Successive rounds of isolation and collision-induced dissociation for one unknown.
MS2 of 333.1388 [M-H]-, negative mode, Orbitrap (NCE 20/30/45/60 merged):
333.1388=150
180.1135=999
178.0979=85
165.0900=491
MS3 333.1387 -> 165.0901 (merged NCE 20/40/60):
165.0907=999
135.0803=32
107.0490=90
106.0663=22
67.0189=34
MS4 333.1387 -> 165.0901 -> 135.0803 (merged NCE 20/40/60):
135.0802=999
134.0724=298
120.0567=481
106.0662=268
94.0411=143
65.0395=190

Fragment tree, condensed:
C16H21N4O2S- -(C8H10NOS)-> C8H11N3O- -(CH2O)-> C7H9N3-
formula: C16H22N4O2S
smiles: CC(NC(=O)Nc1cc(C2CCCOC2)nn1C)c1cccs1
